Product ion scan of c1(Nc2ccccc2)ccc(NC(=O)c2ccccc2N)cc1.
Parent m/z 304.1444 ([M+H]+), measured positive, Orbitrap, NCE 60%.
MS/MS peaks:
DOMINANT (30-100%): 120.0440 [C7H6NO+] 92.0491 [C6H6N+]. INTERMEDIATE (5-30%): 65.0383.
